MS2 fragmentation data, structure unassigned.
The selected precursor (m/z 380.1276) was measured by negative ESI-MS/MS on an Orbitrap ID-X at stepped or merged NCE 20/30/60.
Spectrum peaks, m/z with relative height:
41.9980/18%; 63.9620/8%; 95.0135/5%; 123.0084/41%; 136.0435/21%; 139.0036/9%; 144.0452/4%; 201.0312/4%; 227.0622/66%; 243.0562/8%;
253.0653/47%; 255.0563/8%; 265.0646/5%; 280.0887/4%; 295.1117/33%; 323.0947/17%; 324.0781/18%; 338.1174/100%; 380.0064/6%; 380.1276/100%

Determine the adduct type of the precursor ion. [M-H]-
What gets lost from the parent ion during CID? C2H2O (ketene) to 338.1174
Chemical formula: C17H23N3O5S
Annotated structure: COc1ccc(-c2c(C)noc2NC(C)=O)cc1S(=O)(=O)NC(C)(C)C
Molecule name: N-{4-[3-(TERT-BUTYLSULFAMOYL)-4-METHOXYPHENYL]-3-METHYL-1,2-OXAZOL-5-YL}ACETAMIDE
